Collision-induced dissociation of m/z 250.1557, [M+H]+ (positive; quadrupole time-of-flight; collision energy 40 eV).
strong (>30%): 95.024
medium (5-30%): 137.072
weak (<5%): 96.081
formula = C13H19N3O2
fragments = 137.072 C7H9N2O+, 95.024 C4H3N2O+
smiles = CC(C)n1ccc(C(=O)N2CC(O)C3(CC3)C2)n1
